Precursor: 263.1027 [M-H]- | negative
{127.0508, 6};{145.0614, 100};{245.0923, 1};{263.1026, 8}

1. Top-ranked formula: C13H16N2O4
2. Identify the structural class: Amino acids, peptides, and analogues
3. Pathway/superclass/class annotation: Amino acids and Peptides; Small peptides; Dipeptides
4. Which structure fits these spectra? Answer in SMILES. NC(=O)CCC(NC(=O)Cc1ccccc1)C(=O)O
5. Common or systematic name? Phenylacetylglutamine
6. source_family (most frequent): Hominidae
7. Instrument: Orbitrap ID-X
8. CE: NCE 20
